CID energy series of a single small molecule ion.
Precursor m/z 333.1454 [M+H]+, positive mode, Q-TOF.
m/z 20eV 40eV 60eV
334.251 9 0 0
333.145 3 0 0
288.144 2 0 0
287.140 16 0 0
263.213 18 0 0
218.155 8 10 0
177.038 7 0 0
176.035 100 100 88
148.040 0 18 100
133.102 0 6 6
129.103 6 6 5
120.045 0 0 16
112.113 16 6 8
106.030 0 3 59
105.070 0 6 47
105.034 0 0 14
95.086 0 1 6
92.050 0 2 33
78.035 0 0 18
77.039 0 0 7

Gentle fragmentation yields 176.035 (C9H6NO3+) as the main ion, while stronger fragmentation makes 148.040 (C8H6NO2+) the main ion.
FRAGMENTS: 287.140 C16H19N2O3+, 218.155 C14H20NO+, 176.035 C9H6NO3+, 148.040 C8H6NO2+, 120.045 C7H6NO+, 112.113 C7H14N+, 106.030 C6H4NO+, 105.070 C8H9+
FORMULA: C17H20N2O5
SMILES: CC1CCC(NC(=O)c2ccc3c(c2)NC(=O)CO3)(C(=O)O)CC1
